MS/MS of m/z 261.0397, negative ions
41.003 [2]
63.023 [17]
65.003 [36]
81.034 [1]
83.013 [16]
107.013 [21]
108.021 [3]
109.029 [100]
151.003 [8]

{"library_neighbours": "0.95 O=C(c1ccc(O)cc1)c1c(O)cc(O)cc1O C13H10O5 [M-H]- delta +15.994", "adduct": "[M-H]-", "formula": "C13H10O6", "fragments": "151.003 C7H3O4-; 109.029 C6H5O2-; 107.013 C6H3O2-; 63.023 C5H3-", "rdbe": "9", "class": "Benzene and substituted derivatives", "np_class": "Polyketides > Phloroglucinols > Acyl phloroglucinols", "name": "Maclurin", "smiles": "O=C(c1ccc(O)c(O)c1)c1c(O)cc(O)cc1O", "reported_from": "Garcinia assugu, Maclura tinctoria, Maclura pomifera, among others", "instrument": "Orbitrap ID-X", "collision_energy": "60% (normalized)"}
